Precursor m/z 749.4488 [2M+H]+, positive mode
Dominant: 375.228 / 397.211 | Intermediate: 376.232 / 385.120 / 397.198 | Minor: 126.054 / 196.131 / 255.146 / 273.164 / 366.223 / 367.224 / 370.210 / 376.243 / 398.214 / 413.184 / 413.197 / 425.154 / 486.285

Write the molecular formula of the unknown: C21H30N2O4. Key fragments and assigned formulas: 375.228 C21H31N2O4+. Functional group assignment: carboxylic acid; amide; benzene ring; piperidine. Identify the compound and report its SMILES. CC(Cc1ccc(NC(=O)C2CCCN(C(=O)C(C)(C)C)C2)cc1)C(=O)O. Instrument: Bruker timsTOF Pro 2. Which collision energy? 20/40/60 eV combined. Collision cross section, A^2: 265.5.
